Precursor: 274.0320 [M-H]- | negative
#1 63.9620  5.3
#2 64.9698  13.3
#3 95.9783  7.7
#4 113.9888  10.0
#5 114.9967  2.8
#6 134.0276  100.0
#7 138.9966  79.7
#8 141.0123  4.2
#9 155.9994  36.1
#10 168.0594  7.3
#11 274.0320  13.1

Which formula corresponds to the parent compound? C9H13N3O3S2
Which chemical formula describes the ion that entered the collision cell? C9H12N3O3S2-
Exercise: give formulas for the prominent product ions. 138.9966 C5H3N2OS-; 134.0276 C4H8NO2S-; 64.9698 HO2S-
Candidate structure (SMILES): CC(=O)Nc1ncc(S(=O)(=O)NCC2CC2)s1
Which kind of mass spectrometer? Orbitrap ID-X
Collision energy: NCE 30
